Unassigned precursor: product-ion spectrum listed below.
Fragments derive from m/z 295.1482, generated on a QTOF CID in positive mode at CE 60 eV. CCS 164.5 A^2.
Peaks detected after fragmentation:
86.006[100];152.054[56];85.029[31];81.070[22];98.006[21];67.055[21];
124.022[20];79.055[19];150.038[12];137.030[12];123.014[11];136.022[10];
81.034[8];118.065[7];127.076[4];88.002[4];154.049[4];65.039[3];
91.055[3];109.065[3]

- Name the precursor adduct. [M+H]+
- Mass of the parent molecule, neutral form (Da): 294.1402
- Which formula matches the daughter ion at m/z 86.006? C3H4NS+
- Formula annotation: C15H22N2O2S
- Putative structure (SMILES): O=C(CCC1CCCO1)NC1(c2nccs2)CCCC1
